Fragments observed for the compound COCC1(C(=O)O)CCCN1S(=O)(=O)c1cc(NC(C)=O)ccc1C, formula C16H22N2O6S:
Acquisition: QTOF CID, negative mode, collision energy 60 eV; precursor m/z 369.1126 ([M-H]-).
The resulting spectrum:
Masse 104.053 Int. 5
Masse 105.058 Int. 12
Masse 106.067 Int. 66
Masse 132.046 Int. 26
Masse 147.070 Int. 66
Masse 148.077 Int. 100
Masse 166.033 Int. 7
Masse 194.028 Int. 9
